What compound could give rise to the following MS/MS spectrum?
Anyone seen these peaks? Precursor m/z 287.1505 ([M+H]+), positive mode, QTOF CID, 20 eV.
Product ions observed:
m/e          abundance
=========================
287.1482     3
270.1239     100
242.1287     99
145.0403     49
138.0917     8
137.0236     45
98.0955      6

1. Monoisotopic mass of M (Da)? 286.1430
2. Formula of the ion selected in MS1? C15H19N4O2+
3. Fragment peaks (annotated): 270.1239 C15H16N3O2+; 242.1287 C14H16N3O+; 145.0403 C8H5N2O+; 138.0917 C8H12NO+; 98.0955 C6H12N+
4. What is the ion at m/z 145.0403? C8H5N2O+
5. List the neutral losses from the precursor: H3N (ammonia) to 270.1239, CH3NO (formamide (or NH3 + CO)) to 242.1287
6. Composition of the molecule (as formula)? C15H18N4O2
7. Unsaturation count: 9
8. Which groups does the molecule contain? amide; pyridine; piperidine
9. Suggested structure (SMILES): CC1CCN(C(=O)c2cc3cccnc3[nH]2)C(C(N)=O)C1
